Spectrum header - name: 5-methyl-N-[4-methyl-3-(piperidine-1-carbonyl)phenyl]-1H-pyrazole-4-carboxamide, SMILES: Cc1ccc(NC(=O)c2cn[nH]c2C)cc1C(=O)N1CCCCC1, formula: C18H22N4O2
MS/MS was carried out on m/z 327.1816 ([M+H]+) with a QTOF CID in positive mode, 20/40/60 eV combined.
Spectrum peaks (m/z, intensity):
M/Z | INTENSITY | annotation
---: | ---: | ---:
242.093 | 999 | C13H12N3O2+
109.040 | 502 | C5H5N2O+
327.182 | 363 | C18H23N4O2+
214.098 | 156 | C12H12N3O+
112.076 | 53 | C6H10NO+
106.066 | 48 | C7H8N+
134.061 | 25 | C8H8NO+
